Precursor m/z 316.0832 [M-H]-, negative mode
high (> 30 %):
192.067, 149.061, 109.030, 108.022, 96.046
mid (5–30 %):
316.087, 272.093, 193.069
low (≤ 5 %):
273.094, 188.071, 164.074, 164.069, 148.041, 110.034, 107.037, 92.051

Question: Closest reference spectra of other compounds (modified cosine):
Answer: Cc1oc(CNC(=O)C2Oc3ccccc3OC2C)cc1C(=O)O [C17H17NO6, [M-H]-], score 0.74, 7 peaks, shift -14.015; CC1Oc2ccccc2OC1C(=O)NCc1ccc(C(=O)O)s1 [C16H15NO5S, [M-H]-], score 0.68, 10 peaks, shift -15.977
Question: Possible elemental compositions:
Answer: C16H15NO6 (+1.7 ppm), C9H20FN3O4S2 (+8.0 ppm), C11H13F2N5O4 (-9.7 ppm); 55 CHNOPSFCl formulas within 10 ppm
Question: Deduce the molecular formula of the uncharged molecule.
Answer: C16H15NO6
Question: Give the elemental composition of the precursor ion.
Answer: C16H14NO6-
Question: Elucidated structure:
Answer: CC1Oc2ccccc2OC1C(=O)NCc1ccc(C(=O)O)o1
Question: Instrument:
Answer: Bruker timsTOF Pro 2
Question: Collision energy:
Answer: stepped 20/40/60 eV
Question: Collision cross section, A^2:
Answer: 176.9
